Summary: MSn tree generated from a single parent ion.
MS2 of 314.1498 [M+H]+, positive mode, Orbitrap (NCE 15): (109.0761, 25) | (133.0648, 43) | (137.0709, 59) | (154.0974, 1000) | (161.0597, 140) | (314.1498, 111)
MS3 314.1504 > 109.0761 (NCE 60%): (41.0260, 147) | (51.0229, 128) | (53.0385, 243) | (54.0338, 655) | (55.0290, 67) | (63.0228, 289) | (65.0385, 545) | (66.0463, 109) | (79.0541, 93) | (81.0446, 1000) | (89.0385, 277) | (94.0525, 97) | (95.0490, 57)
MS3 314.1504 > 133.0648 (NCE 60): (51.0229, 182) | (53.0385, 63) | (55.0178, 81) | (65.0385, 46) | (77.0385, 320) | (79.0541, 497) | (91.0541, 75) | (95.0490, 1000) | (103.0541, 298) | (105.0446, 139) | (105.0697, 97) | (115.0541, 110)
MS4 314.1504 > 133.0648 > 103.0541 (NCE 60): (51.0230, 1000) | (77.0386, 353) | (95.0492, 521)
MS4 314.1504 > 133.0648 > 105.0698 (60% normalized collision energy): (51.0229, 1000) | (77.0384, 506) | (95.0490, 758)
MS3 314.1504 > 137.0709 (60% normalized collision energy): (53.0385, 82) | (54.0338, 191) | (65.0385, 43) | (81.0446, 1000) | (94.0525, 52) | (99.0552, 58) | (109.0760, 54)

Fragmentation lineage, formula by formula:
C17H20N3O3+ -(C11H11NO3)-> C6H9N2+
C17H20N3O3+ -(C8H11N3O2)-> C9H9O+ -(CH2O)-> C8H7+
C17H20N3O3+ -(C8H11N3O2)-> C9H9O+ -(CO)-> C8H9+
C17H20N3O3+ -(C10H11NO2)-> C7H9N2O+
Question: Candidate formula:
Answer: C17H19N3O3
Question: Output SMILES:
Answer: CCn1ccc(CC(=O)NC2CC(C(=O)O)c3ccccc32)n1
